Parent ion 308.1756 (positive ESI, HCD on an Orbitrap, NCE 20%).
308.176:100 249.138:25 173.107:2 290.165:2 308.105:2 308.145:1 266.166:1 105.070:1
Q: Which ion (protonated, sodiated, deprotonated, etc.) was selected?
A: [M+H]+
Q: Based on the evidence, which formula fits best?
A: C19H21N3O
Q: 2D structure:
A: CC(=O)NCCc1nc2ccccc2n1CCc1ccccc1
